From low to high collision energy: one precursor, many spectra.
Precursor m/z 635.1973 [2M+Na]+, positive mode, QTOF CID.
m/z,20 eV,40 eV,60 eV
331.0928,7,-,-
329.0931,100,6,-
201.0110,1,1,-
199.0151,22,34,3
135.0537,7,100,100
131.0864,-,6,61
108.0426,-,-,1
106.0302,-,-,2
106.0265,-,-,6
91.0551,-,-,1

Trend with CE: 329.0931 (C15H18N2NaO3S+) dominant early, 135.0537 (C5H8N2NaO+) dominant late.
{"formula": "C15H18N2O3S", "smiles": "CCc1nc(CS(=O)(=O)C2CCCc3ccccc32)no1", "name": "5-ethyl-3-[(1,2,3,4-tetrahydronaphthalene-1-sulfonyl)methyl]-1,2,4-oxadiazole"}
